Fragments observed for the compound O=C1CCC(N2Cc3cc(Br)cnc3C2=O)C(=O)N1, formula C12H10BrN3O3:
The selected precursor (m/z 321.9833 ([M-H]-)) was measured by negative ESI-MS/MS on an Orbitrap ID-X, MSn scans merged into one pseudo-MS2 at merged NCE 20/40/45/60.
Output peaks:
    321.9834 (42)
    304.9564 (7)
    278.9773 (30)
    276.9617 (63)
    222.9512 (4)
    215.0462 (2)
    197.0355 (6)
    169.0408 (3)
    143.0252 (2)
    112.0403 (10)
    78.9187 (100)
    70.0297 (39)
    58.0298 (10)
    41.9984 (22)
    41.0031 (4)
